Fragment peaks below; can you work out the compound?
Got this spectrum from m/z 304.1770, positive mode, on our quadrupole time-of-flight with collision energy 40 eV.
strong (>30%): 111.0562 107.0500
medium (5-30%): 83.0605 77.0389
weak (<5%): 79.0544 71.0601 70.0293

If [M+H]+ is correct, the neutral compound is 304.1770 - 1.0073 = 303.1697 Da.
Searched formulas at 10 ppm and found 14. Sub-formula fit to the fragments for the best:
C15H21N5O2 +0.7 ppm, 100%
C12H22FN5O3 -3.1 ppm, 100%
C13H26N3O3P -4.8 ppm, 100%
Tied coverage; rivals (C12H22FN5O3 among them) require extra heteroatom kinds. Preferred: C15H21N5O2, +0.7 ppm, RDBE 8.
Peak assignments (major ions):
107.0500 C7H7O+, loss of C8H15N5O; hydroxybenzyl
77.0389 C6H5+, loss of C9H17N5O2; phenyl
We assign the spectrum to 1-(2-aminoethyl)-N-[4-(4-hydroxyphenyl)butan-2-yl]-1H-1,2,3-triazole-4-carboxamide, formula C15H21N5O2, SMILES c1cc(CCC(C)NC(=O)c2cn(CCN)nn2)ccc1O.
